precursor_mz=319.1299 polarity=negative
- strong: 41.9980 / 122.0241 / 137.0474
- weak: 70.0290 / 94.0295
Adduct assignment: [M-H]-
What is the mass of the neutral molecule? 320.1372
Formula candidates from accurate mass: C16H20N2O5 (-0.1 ppm), C22H18F2 (-1.5 ppm), C7H22F2N8S2 (-1.6 ppm), C9H20N8O3S (-2.3 ppm); 23 CHNOPSFCl formulas within 5 ppm
Suggest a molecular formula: C16H20N2O5
Assign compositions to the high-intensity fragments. 122.0241 C6H4NO2-, 41.9980 CNO-
Marker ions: 41.9980 = cyanate
Proposed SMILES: COc1cccc(NC(=O)NCC(C)(O)c2ccco2)c1OC
MS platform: Orbitrap ID-X
Energy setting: NCE 60%
